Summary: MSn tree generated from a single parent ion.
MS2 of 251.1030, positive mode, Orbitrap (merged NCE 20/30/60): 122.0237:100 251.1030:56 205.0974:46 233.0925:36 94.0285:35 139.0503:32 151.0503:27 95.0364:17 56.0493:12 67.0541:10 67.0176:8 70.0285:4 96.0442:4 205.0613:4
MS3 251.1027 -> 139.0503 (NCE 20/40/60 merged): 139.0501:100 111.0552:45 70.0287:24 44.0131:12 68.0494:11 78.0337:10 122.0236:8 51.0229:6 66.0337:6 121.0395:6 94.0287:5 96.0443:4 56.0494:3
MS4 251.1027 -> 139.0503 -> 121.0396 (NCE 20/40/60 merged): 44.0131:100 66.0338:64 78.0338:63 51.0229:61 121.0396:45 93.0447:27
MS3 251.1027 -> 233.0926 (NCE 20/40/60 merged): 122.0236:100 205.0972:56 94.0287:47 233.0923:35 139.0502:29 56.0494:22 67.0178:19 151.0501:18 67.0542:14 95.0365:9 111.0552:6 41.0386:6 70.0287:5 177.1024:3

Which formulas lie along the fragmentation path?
C12H15N2O4+ -(C6H8O2)-> C6H7N2O2+ -(H2O)-> C6H5N2O+
C12H15N2O4+ -(H2O)-> C12H13N2O3+
- Ion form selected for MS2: [M+H]+
- Molecular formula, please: C12H14N2O4
- SMILES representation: c1(=O)cc(C(=O)NCC2(C(=O)O)CCC2)cc[nH]1
